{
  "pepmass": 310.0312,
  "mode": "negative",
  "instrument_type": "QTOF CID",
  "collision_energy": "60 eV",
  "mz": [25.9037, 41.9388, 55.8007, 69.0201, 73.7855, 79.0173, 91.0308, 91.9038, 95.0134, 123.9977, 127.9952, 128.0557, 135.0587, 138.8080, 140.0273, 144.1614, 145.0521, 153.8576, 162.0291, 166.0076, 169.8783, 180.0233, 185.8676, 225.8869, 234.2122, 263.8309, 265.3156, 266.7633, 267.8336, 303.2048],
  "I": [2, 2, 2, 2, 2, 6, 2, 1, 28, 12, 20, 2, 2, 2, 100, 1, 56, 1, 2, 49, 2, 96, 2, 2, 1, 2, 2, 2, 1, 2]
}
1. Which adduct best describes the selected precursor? [M-H]-
2. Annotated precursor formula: C14H13ClNO3S-
3. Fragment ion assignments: 180.0233 C9H7ClNO-; 166.0076 C8H5ClNO-; 145.0521 C9H7NO-; 140.0273 C7H7ClN-; 79.0173 C5H3O-
4. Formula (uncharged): C14H14ClNO3S
5. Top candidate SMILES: Cc1cc(Cl)ccc1NC(=O)CS(=O)c1ccoc1C
